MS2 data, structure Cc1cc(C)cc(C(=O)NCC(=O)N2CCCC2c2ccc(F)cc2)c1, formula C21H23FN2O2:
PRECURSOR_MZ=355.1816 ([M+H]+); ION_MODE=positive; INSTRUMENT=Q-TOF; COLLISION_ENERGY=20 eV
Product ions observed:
Strong [over 30%]: m/z 166.103 [C10H13FN+]	190.087 [C11H12NO2+]
Medium [5 to 30%]: m/z 133.065	149.077 [C10H10F+]	162.092 [C10H12NO+]
Weak [up to 5%]: m/z 355.181 [C21H24FN2O2+]
